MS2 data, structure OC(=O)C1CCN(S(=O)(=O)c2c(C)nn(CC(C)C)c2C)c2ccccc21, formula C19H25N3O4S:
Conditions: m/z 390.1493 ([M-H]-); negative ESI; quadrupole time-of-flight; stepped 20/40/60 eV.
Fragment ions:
94.053 | 26; 134.025 | 153; 151.124 | 489; 158.016 | 25; 215.087 | 1000; 246.036 | 22; 247.045 | 392; 344.085 | 47
CCS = 273.2
